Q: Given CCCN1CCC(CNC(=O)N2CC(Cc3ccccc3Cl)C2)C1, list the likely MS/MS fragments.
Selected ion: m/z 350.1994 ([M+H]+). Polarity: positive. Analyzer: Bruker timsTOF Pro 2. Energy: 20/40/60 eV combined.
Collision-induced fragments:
pic 169.1345 / 100 (C9H17N2O+)
pic 124.1129 / 8 (C8H14N+)
pic 350.2002 / 7 (C19H29ClN3O+)
pic 125.0160 / 6 (C7H6Cl+)
pic 82.0655 / 5 (C5H8N+)
pic 127.0875 / 5 (C6H11N2O+)
pic 126.1287 / 4 (C8H16N+)
pic 182.0742 / 3 (C10H13ClN+)
pic 84.0811 / 3 (C5H10N+)
